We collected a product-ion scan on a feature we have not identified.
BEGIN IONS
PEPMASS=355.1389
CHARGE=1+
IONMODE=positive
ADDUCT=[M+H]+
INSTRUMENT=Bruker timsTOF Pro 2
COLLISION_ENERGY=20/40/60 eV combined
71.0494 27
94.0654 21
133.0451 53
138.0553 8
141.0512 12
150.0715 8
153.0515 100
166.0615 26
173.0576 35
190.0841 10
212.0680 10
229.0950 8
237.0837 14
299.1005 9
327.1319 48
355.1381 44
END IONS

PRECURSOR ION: C16H18F3N4O2+
FRAGMENTS: 190.0841 C9H11F3N+, 173.0576 C9H8F3+, 166.0615 C7H8N3O2+, 153.0515 C9H7F2+, 150.0715 C9H9FN+, 141.0512 C8H7F2+, 133.0451 C9H6F+, 71.0494 C4H7O+
FORMULA: C16H17F3N4O2
RDBE: 9
SMILES: C1CC(n2cc(C(=O)NCCc3ccc(C(F)(F)F)cc3)nn2)CO1
